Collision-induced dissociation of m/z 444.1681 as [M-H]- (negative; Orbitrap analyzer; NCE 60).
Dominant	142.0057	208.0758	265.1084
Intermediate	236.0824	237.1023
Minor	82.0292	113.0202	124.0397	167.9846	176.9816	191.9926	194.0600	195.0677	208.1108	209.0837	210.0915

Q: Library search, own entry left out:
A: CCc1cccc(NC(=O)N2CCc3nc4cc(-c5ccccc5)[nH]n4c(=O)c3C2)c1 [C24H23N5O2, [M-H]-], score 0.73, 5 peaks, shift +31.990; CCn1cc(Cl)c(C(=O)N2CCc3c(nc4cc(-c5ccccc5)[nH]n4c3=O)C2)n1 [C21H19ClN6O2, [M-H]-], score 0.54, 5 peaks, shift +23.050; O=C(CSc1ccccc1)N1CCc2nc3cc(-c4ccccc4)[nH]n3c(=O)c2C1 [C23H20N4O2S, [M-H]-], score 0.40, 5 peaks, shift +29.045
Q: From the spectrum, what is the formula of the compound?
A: C24H23N5O4
Q: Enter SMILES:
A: COc1cc(NC(=O)N2CCc3c(nc4cc(-c5ccccc5)[nH]n4c3=O)C2)cc(OC)c1
